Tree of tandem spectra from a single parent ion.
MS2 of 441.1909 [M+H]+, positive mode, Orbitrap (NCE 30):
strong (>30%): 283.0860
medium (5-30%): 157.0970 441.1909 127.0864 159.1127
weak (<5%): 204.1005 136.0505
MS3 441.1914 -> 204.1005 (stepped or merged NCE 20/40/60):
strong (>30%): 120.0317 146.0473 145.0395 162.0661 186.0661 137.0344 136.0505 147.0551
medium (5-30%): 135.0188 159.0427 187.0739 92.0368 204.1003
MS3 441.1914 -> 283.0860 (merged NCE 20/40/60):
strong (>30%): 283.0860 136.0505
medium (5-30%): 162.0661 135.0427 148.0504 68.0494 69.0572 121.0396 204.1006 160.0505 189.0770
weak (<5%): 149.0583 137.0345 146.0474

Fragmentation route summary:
C18H29N6O5S+ -(C8H17N2O4S)-> C10H12N4O+
C18H29N6O5S+ -(C7H14N2O2)-> C11H15N4O3S+
- Which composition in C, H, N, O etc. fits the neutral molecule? C18H28N6O5S
- Canonical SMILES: COCCN1CCN(C(=O)Nc2ccc(N3CCN(S(C)(=O)=O)CC3)nc2)CC1=O
